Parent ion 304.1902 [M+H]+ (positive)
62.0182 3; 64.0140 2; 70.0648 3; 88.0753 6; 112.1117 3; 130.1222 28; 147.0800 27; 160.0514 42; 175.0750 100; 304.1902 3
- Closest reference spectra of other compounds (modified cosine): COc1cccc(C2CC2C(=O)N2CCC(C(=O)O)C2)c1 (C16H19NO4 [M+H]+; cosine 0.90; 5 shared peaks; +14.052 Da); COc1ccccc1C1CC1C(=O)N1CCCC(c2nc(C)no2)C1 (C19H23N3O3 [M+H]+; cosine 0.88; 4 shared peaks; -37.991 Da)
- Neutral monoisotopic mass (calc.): 303.1834
- Composition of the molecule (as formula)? C18H25NO3
- Can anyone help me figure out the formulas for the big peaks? 175.0750 C11H11O2+; 160.0514 C10H8O2+; 147.0800 C10H11O+; 130.1222 C7H16NO+; 88.0753 C4H10NO+
- Structure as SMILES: COc1ccc(C2CC2C(=O)N2CCC(C)OC(C)C2)cc1
- Structure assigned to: (2RS,7SR)-4-[(1RS&,2RS&)-2-(4-methoxyphenyl)cyclopropanecarbonyl]-2,7-dimethyl-1,4-oxazepane
- Which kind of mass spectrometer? Orbitrap ID-X
- Collision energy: 30% (normalized)
